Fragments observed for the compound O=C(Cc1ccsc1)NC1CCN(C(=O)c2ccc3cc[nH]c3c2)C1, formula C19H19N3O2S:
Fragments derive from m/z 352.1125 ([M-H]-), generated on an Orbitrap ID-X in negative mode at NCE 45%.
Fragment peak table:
41.998 105 CNO-
97.011 39 C5H5S-
111.056 29 C5H7N2O-
209.074 21
211.086 403 C13H11N2O-
226.097 23 C13H12N3O-
228.113 33 C13H14N3O-
254.092 999 C14H12N3O2-
